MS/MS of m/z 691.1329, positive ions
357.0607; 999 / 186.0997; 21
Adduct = [2M+Na]+
Formula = C12H13F3N4O2S
Rdbe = 7
Instrument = Bruker timsTOF Pro 2
Collision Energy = 40 eV
Ccs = 252.2
